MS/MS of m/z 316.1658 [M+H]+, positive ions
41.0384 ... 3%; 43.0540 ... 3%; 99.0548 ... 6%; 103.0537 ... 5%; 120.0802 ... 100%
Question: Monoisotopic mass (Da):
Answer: 315.1583
Question: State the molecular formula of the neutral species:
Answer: C17H21N3O3
Question: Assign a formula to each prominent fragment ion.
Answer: 120.0802 C8H10N+; 103.0537 C8H7+; 99.0548 C4H7N2O+; 43.0540 C3H7+
Question: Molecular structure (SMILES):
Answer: Cc1cc(NC(=O)C(Cc2ccccc2)NC(=O)C(C)C)no1
Question: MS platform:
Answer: Orbitrap ID-X
Question: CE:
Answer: 60% (normalized)
